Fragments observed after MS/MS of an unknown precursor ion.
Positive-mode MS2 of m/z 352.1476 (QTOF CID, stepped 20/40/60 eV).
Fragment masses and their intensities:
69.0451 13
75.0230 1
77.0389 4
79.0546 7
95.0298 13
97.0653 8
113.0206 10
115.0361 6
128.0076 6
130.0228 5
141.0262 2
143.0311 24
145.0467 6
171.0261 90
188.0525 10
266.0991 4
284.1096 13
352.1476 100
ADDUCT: [M+H]+
FORMULA: C17H19F2N3O3
SMILES: COc1cc(C(=O)NC2CC(Cn3ccnc3)CC2O)cc(F)c1F
